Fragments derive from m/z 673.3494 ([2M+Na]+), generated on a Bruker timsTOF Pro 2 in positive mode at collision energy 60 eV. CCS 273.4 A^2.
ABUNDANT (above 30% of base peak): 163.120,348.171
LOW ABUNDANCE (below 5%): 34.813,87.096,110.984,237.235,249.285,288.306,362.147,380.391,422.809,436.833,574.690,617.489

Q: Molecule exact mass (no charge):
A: 325.1790
Q: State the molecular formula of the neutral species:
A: C19H23N3O2
Q: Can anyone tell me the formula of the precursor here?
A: C38H46N6NaO4+
Q: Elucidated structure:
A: c1cccc(-c2cc(CC(=O)NC3CCN(CC4CC4)C3)no2)c1
